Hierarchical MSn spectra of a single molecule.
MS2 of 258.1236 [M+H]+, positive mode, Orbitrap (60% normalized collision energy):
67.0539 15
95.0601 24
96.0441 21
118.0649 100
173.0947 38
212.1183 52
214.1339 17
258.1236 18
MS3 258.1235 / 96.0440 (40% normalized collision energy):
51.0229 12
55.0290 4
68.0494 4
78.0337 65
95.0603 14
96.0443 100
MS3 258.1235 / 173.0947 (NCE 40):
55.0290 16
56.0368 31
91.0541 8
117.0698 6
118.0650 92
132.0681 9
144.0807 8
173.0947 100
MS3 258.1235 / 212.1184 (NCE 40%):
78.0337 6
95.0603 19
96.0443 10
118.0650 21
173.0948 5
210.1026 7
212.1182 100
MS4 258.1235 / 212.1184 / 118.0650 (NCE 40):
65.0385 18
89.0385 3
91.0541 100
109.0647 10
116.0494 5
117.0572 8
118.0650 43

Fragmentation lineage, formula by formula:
C14H16N3O2+, minus C4H5O2 gives C10H11N3+
C14H16N3O2+, minus CH2O2 gives C13H14N3+
{"formula": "C14H15N3O2", "smiles": "Cc1cccc(-c2nnc3n2CC(C(=O)O)CC3)c1"}
